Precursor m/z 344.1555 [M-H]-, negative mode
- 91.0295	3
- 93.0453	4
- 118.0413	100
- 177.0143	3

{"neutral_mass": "345.1623", "formula": "C17H23N5OS", "precursor_ion": "C17H22N5OS-", "fragments": "93.0453 C5H5N2-", "smiles": "CCN1CCC(N(CC)C(=O)c2csc(Nc3ccccn3)n2)C1", "instrument": "Bruker timsTOF Pro 2", "collision_energy": "60 eV", "ccs": "190.4"}
